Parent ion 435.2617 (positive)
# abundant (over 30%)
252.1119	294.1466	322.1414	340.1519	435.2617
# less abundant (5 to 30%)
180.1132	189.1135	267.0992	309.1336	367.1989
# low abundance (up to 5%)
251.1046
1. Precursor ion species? [M+H]+
2. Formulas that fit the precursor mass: C23H30N8O (+0.4 ppm), C17H37F3N4O3S (+1.3 ppm), C22H34N4O5 (+3.5 ppm), C20H36F2N4O2S (+4.0 ppm); 38 CHNOPSFCl formulas within 5 ppm
3. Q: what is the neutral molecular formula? C23H30N8O
4. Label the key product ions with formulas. 322.1414 C16H16N7O+, 309.1336 C15H15N7O+, 294.1466 C15H16N7+
5. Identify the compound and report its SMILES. CN(C)C(=O)c1cc2cnc(Nc3ccc(N4CCNCC4)cn3)nc2n1C1CCCC1
6. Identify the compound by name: Ribociclib
7. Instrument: Orbitrap ID-X
8. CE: merged NCE 20/45/60
